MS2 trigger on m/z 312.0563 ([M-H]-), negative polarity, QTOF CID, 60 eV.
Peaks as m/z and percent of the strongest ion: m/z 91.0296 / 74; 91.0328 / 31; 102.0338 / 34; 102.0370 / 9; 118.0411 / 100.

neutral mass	313.0633
candidate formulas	C15H17Cl2NO2 (-0.2 ppm), C14H11N5O2S (+0.7 ppm), C14H16FNO2S2 (+9.4 ppm); 62 CHNOPSFCl formulas within 10 ppm
formula	C14H11N5O2S
fragments	118.0411 C6H4N3-, 102.0338 C7H4N-
smiles	N#Cc1ccccc1S(=O)(=O)NCc1nnc2ccccn12
